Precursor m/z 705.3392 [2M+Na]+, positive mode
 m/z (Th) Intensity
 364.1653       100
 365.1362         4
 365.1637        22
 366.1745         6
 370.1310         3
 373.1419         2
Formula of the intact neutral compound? C19H23N3O3. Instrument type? Bruker timsTOF Pro 2. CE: 20 eV. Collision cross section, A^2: 256.4.
